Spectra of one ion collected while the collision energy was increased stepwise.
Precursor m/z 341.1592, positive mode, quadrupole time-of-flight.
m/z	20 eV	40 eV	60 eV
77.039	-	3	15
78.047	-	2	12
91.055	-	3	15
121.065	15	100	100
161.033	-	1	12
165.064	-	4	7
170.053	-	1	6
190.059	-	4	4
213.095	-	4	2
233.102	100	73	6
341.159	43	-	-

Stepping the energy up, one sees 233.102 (C9H12F3N4+) lose its lead to 121.065 (C8H9O+).
ADDUCT: [M+H]+
FRAGMENTS: 233.102 C9H12F3N4+; 161.033 C6H4F3N2+; 121.065 C8H9O+; 91.055 C7H7+
FORMULA: C16H19F3N4O
SMILES: COc1ccc(CN(C)c2nc(N(C)C)cc(C(F)(F)F)n2)cc1
